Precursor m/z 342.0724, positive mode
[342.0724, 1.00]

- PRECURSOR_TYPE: [M+H]+
- So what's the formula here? C17H15N3OS2
- Instrument: Orbitrap ID-X
- Which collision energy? 20% (normalized)
